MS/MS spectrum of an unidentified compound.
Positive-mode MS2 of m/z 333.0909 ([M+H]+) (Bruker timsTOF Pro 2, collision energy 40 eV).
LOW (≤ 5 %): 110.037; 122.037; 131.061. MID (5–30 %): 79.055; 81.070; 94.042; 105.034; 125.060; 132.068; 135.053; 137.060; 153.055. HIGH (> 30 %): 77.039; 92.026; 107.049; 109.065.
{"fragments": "109.065 C7H9O+; 107.049 C7H7O+; 94.042 C6H6O+; 92.026 C6H4O+; 77.039 C6H5+", "diagnostic_ions": "77.039 = phenyl", "formula": "C16H16N2O4S", "rdbe": "10", "smiles": "O=S(=O)(c1cc(OC)ccc1OC)n1c(C)nc2ccccc21"}
